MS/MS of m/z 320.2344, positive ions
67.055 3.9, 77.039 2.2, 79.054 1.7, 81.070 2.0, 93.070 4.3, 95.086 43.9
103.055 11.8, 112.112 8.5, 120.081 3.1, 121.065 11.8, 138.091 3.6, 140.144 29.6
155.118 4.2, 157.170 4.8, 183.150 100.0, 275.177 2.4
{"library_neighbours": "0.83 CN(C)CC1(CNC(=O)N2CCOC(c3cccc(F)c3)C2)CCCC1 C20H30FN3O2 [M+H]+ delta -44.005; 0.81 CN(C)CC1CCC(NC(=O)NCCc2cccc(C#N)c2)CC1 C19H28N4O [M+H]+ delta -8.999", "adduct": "[M+H]+", "neutral_mass": "319.2260", "formula": "C18H29N3O2", "fragments": "183.150 C10H19N2O+; 140.144 C9H18N+; 121.065 C8H9O+; 103.055 C8H7+; 95.086 C7H11+", "smiles": "OCC(NC(=O)NCC1(CN(C)C)CCCC1)c1ccccc1", "instrument": "Bruker timsTOF Pro 2", "collision_energy": "40 eV", "ccs": "177.4"}
